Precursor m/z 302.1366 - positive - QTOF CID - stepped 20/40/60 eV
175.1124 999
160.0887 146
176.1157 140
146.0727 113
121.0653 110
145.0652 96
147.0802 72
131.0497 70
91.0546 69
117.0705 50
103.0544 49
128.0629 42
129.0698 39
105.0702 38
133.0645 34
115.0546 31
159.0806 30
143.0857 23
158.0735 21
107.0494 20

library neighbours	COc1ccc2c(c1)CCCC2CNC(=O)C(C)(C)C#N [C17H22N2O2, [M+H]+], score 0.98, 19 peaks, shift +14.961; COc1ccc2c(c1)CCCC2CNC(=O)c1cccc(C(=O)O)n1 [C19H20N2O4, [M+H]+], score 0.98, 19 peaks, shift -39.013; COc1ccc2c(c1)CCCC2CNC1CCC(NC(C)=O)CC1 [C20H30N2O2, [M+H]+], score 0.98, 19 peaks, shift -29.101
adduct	[M+H]+
formula	C15H18F3NO2
smiles	COc1ccc2c(c1)CCCC2CNC(=O)CC(F)(F)F
